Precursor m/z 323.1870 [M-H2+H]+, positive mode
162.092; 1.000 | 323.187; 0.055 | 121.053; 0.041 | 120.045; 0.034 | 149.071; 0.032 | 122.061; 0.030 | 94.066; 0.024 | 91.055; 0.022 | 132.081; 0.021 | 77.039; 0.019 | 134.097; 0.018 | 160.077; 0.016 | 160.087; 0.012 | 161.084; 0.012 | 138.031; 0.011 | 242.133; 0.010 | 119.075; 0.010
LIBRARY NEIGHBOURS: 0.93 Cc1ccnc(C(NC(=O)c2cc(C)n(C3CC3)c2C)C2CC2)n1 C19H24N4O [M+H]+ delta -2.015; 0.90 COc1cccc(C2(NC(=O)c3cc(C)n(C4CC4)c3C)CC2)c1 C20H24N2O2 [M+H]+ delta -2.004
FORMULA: C19H24N4O
FRAGMENTS: 162.092 C10H12NO+, 149.071 C8H9N2O+, 120.045 C7H6NO+
GROUPS: amide, secondary amine, pyridine, piperazine
SMILES: C1CC1n1c(C)cc(C(=O)N2CCNC(c3cccnc3)C2)c1C
NAME: 1-(1-cyclopropyl-2,5-dimethyl-1H-pyrrole-3-carbonyl)-3-(pyridin-3-yl)piperazine
INSTRUMENT: Bruker timsTOF Pro 2
COLLISION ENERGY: 20/40/60 eV combined
CCS: 147.6
